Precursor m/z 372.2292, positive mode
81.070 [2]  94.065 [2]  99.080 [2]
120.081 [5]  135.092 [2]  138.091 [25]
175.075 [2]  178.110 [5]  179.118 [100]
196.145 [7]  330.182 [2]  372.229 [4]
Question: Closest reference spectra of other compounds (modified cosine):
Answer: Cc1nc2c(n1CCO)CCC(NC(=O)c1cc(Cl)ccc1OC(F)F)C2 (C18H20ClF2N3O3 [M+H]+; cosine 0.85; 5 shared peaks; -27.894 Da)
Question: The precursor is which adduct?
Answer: [M+H]+
Question: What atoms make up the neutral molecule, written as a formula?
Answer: C21H29N3O3
Question: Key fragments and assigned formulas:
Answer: 196.145 C10H18N3O+, 179.118 C10H15N2O+, 138.091 C8H12NO+
Question: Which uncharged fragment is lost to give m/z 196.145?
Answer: C11H12O2
Question: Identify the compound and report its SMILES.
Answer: O=C(Cc1cccc(OC(C)C)c1)NC1CCc2c(nc(C)n2CCO)C1
Question: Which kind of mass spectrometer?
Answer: Orbitrap ID-X
Question: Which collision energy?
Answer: NCE 45
